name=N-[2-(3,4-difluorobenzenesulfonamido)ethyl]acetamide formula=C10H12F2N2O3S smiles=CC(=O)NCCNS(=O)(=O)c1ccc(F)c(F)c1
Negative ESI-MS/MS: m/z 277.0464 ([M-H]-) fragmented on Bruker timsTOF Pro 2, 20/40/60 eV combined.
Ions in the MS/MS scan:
Ion m/z, rel. int.
79.9808, 6
113.0205, 10
128.0314, 36
129.0155, 9
176.9824, 7
191.9934, 100
235.0356, 62
277.0467, 94
CCS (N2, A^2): 158.9
